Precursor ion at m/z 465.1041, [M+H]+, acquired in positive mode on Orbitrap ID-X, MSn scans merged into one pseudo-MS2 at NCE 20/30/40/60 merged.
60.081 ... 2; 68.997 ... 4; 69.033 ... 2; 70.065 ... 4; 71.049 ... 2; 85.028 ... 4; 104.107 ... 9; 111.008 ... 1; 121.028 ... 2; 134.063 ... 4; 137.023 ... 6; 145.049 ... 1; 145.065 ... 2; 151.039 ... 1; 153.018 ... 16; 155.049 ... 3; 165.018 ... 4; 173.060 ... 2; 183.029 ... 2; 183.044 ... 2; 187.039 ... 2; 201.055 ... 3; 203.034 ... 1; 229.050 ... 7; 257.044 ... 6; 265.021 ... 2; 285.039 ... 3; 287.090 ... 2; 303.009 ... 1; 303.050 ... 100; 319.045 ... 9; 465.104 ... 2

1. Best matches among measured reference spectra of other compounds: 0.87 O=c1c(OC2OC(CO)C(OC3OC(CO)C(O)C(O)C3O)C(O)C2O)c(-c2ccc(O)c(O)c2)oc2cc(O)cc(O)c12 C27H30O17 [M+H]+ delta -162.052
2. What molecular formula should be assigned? C21H20O12
3. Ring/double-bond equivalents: 12
4. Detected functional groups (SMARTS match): phenol, alcohol, glycoside, benzene ring
5. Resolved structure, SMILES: O=c1c(O)c(-c2ccc(OC3OC(CO)C(O)C(O)C3O)c(O)c2)oc2cc(O)cc(O)c12
6. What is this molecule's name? Spiraeoside
